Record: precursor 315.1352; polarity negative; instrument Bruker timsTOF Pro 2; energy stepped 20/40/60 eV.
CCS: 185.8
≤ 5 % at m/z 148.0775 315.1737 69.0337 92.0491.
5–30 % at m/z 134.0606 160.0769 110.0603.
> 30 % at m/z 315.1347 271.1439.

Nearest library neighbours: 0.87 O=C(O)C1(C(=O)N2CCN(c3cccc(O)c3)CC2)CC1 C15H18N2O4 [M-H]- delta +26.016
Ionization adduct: [M-H]-
Anyone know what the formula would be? C17H20N2O4
Assign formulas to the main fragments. 271.1439 C16H19N2O2-; 160.0769 C10H10NO-; 148.0775 C9H10NO-; 134.0606 C8H8NO-; 110.0603 C6H8NO-
Compute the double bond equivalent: 9
functional_groups: carboxylic acid, amide, benzene ring
Structural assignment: Cc1cc(C(=O)O)cc(C(=O)NC(C)Cc2c(C)noc2C)c1
